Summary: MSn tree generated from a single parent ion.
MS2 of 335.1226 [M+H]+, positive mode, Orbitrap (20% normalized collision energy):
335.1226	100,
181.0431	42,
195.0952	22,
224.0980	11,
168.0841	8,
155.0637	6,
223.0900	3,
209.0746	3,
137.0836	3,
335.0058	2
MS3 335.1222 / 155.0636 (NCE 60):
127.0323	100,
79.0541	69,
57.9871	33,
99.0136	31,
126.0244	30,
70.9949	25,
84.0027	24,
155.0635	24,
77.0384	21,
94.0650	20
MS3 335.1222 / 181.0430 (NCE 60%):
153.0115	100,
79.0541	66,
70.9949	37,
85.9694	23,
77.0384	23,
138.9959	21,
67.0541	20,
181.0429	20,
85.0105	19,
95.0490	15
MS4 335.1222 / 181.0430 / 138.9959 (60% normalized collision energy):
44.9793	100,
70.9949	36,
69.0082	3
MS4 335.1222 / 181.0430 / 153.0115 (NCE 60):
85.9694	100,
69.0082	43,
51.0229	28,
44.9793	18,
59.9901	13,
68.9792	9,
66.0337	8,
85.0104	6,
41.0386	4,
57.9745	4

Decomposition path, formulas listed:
C17H20FN2O2S+, minus C10H9FO2 gives C7H11N2S+
C17H20FN2O2S+, minus C9H11FO gives C8H9N2OS+, minus C3H6 gives C5H3N2OS+
C17H20FN2O2S+, minus C9H11FO gives C8H9N2OS+, minus C2H4 gives C6H5N2OS+
Formula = C17H19FN2O2S
Smiles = CCC(Oc1ccc(F)cc1)C(=O)Nc1nc2c(s1)CCCC2
